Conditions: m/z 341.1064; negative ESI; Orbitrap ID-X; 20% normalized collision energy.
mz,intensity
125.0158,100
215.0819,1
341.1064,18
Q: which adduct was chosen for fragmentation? [M-H]-
If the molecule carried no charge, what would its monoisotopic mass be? 342.1135
Formula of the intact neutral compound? C19H19ClN2O2
Molecular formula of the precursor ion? C19H18ClN2O2-
Deduced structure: CCN1C(=O)CCc2cc(NC(=O)Cc3ccccc3Cl)ccc21
